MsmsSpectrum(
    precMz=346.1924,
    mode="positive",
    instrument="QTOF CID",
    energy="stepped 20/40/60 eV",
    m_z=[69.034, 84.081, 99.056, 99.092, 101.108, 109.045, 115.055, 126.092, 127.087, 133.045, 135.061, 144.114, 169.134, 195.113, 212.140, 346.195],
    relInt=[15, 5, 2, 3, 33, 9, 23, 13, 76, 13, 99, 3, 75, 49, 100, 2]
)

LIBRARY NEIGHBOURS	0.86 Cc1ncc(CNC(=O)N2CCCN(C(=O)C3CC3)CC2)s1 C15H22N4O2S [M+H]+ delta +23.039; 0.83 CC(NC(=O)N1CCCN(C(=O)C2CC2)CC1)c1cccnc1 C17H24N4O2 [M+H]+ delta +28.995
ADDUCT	[M+H]+
CANDIDATE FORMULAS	C19H24FN3O2 (-0.4 ppm), C21H28ClNO (-2.4 ppm), C17H23F4N3 (+6.7 ppm); 37 CHNOPSFCl formulas within 10 ppm
FORMULA	C19H24FN3O2
FRAGMENTS	212.140 C10H18N3O2+, 195.113 C10H15N2O2+, 169.134 C9H17N2O+, 135.061 C9H8F+, 127.087 C6H11N2O+, 115.055 C9H7+, 101.108 C5H13N2+, 69.034 C4H5O+
DIAGNOSTIC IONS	109.045 = fluorobenzyl
GROUPS	amide, urea, benzene ring, aryl fluoride
SMILES	c12cccc(F)c1CCC2NC(=O)N1CCCN(C(=O)C2CC2)CC1
